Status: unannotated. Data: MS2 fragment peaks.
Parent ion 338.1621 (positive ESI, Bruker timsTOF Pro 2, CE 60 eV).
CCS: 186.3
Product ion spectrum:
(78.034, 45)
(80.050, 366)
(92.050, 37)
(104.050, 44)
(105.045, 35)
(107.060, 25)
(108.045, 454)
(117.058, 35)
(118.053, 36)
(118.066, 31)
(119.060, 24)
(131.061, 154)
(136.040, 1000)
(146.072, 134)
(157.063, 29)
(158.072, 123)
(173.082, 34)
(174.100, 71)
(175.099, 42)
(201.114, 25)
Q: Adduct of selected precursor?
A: [M+H]+
Q: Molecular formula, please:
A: C18H19N5O2
Q: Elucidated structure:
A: CCOc1nc(C)ccc1C(=O)NCc1ccnc(-n2cccn2)c1
